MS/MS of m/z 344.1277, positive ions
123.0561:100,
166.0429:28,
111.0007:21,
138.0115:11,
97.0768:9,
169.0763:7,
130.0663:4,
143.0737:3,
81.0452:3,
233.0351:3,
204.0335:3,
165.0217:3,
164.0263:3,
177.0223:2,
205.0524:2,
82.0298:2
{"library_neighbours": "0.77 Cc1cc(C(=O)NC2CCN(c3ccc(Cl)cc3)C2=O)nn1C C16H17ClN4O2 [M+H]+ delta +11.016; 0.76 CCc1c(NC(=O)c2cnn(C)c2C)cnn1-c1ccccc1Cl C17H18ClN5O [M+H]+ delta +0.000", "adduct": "[M+H]+", "neutral_mass": "343.1200", "formula": "C17H18ClN5O", "smiles": "CCc1c(NC(=O)c2cc(C)nn2C)cnn1-c1cccc(Cl)c1", "instrument": "Bruker timsTOF Pro 2", "collision_energy": "60 eV", "ccs": "189.7"}
